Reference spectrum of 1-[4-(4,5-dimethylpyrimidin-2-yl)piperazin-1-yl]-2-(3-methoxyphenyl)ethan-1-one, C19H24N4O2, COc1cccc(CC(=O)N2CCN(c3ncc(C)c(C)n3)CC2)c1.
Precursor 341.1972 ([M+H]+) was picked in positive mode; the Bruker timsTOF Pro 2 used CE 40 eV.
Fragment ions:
91.0553 39
121.0658 378
124.0879 51
150.1031 999
176.1190 36
191.1296 24
192.1028 25
193.1455 277
Collision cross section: 172.4
